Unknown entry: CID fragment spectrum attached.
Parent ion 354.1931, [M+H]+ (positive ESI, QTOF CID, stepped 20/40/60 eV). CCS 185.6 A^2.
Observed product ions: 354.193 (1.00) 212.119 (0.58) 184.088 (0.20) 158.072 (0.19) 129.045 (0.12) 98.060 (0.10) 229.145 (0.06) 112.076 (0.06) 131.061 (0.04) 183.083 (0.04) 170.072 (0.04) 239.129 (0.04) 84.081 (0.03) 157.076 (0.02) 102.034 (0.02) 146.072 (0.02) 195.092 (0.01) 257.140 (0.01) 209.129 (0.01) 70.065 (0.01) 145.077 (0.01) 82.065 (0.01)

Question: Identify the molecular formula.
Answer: C19H23N5O2
Question: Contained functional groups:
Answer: amide; lactam; aniline nitrogen; benzene ring; piperidine
Question: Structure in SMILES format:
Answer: O=C1CCCC(C(=O)NC2CCCN(c3cnc4ccccc4n3)C2)N1
